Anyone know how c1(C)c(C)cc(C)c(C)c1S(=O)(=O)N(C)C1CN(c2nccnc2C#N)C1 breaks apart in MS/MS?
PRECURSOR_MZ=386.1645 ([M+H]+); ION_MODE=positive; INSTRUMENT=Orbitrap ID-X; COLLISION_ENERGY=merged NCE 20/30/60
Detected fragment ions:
m/z 56.049  6, 57.057  29, 70.065  4, 91.054  6, 105.069  21, 118.078  2, 131.085  4, 133.050  5, 133.101  57, 145.051  52, 146.058  35, 147.116  2, 151.111  34, 159.066  9, 160.074  3, 161.107  10, 188.093  8, 189.100  11, 240.105  2, 386.164  100.
